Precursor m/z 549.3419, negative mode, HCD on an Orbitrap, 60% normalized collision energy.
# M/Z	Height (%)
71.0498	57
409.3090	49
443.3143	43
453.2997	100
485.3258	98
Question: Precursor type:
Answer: [M+HCOO]-
Question: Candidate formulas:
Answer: C30H48O6 (-2.8 ppm), C26H44F4N4O (-2.8 ppm), C26H45ClN8 (-3.7 ppm), C28H51Cl2FN2 (+4.7 ppm); 36 CHNOPSFCl formulas within 5 ppm
Question: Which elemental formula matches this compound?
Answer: C30H48O6
Question: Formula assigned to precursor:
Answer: C31H49O8-
Question: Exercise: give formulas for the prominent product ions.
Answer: 485.3258 C30H45O5-, 453.2997 C29H41O4-, 443.3143 C28H43O4-, 409.3090 C28H41O2-, 71.0498 C4H7O-
Question: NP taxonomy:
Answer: Terpenoids > Triterpenoids > Ursane and Taraxastane triterpenoids
Question: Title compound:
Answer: Myrianthic acid
Question: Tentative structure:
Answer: CC1CCC2(C(=O)O)CCC3(C)C(=CCC4C5(C)CC(O)C(O)C(C)(CO)C5CCC43C)C2C1(C)O
Question: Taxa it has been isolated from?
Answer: Rubus coreanus, Rosa laevigata, Myrianthus arboreus, Actinidia chinensis, among others
